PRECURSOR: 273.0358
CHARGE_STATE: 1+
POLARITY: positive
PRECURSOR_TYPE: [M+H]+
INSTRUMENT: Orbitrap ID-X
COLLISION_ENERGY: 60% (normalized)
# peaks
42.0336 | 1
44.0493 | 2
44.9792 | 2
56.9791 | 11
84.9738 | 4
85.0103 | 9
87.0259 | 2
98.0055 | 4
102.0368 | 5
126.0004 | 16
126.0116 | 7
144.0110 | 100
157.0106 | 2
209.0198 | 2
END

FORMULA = C10H12N2O3S2
SMILES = Cc1nc(C(=O)NC2(C(=O)O)CCSC2)cs1
